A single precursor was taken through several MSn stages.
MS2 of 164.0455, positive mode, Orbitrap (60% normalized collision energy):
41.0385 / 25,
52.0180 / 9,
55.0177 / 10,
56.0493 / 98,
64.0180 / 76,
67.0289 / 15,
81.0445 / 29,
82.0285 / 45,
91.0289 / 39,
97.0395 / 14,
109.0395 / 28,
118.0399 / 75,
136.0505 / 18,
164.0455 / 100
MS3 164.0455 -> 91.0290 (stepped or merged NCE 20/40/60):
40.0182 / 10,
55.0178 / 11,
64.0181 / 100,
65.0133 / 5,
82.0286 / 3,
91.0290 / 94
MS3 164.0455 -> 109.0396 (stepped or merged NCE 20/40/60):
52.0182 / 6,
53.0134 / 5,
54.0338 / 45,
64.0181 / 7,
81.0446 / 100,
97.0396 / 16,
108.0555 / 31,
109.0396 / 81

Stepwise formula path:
C7H6N3O2+ -(C2HNO)-> C5H5N2O+
Question: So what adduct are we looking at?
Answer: [M+H]+
Question: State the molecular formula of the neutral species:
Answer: C7H5N3O2
Question: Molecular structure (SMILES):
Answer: O=C(O)c1cn2cccnc2n1
